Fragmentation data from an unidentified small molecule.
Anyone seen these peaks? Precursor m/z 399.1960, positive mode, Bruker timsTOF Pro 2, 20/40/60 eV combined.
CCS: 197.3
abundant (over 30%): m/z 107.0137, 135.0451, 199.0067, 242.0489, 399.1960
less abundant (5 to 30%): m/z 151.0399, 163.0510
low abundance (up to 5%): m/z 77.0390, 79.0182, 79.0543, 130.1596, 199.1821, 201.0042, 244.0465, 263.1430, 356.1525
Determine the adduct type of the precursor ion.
[M+H]+
Proposed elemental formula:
C19H30N2O5S
Which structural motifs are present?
amide, sulfonamide, benzene ring
SMILES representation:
C1COc2ccc(S(=O)(=O)N(C)CC(=O)N(CC(C)C)CC(C)C)cc2O1
